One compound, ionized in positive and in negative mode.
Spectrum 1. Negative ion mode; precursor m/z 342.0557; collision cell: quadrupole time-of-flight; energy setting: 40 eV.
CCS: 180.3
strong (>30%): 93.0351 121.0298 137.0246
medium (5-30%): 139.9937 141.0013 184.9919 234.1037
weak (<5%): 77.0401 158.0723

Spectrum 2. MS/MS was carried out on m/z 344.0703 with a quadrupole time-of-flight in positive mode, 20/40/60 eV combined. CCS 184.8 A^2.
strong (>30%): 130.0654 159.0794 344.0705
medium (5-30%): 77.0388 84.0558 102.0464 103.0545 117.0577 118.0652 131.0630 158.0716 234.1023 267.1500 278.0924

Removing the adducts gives 343.0630 from 342.0557 as [M-H]-; 343.0630 from 344.0703 as [M+H]+.
What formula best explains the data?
C16H13N3O4S
For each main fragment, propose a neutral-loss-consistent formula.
from the [M+H]+ precursor, 158.0716 C9H8N3+, 84.0558 C3H6N3+, 77.0388 C6H5+
Tentative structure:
O=C(O)c1ccc(S(=O)(=O)Nc2cc(-c3ccccc3)n[nH]2)cc1
Identify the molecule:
4-[(3-phenyl-1H-pyrazol-5-yl)sulfamoyl]benzoic acid
